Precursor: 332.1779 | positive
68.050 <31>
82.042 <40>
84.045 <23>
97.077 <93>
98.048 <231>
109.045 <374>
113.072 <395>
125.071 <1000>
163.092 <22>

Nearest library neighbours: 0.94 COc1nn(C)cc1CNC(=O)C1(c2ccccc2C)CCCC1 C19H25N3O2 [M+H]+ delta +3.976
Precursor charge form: [M+H]+
Candidate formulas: C20H26ClNO (+1.0 ppm), C17H27ClFNO2 (-2.5 ppm), C18H22FN3O2 (+3.1 ppm); 36 CHNOPSFCl formulas within 10 ppm
Formula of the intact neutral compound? C18H22FN3O2
Do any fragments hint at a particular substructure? 109.045 = fluorobenzyl
Total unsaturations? 9
Structure, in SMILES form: COc1nn(C)cc1CNC(=O)C1(c2ccc(F)cc2)CCCC1
MS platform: Bruker timsTOF Pro 2
Collision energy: 60 eV
Collision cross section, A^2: 177.9
